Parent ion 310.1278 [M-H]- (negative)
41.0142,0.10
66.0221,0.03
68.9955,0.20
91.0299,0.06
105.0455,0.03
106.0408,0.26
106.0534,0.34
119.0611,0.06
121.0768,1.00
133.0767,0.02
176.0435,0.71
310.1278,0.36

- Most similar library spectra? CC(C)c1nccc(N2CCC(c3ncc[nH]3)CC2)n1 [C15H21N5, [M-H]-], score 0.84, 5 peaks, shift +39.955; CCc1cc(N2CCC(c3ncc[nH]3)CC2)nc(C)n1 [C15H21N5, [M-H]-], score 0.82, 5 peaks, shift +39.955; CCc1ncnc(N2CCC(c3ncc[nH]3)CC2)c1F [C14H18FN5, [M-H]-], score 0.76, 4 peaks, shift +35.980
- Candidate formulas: C16H22FNO2S (-1.5 ppm), C14H16F3N5 (-2.3 ppm), C9H22FN7S2 (-3.7 ppm); 11 CHNOPSFCl formulas within 5 ppm
- what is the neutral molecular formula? C14H16F3N5
- Structure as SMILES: FC(F)(F)c1cc(C)nc(N2CCC(c3ncc[nH]3)CC2)n1
- Instrument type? Orbitrap ID-X, MSn scans merged into one pseudo-MS2
- Which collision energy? stepped or merged NCE 20/40/45/60
